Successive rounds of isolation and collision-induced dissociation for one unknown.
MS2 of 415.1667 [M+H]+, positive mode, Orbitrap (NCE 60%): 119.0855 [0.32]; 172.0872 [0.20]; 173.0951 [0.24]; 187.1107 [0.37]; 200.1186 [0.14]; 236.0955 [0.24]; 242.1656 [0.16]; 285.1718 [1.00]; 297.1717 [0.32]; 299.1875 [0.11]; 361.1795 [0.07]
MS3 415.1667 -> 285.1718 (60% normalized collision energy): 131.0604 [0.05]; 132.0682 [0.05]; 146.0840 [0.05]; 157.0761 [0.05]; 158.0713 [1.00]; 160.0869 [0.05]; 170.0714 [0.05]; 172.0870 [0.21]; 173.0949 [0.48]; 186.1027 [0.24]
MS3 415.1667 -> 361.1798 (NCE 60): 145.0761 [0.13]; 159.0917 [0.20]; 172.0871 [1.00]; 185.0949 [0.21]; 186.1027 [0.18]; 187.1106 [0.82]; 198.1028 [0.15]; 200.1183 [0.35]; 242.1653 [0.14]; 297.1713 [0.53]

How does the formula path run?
C19H29Cl2N4O2+ -(C3H8Cl2O)-> C16H21N4O+
C19H29Cl2N4O2+ -(ClH3O)-> C19H26ClN4O+
formula	C19H28Cl2N4O2
smiles	Cn1c(CCCCCCC(=O)NO)nc2cc(N(CCCl)CCCl)ccc21
name	Tinostamustine
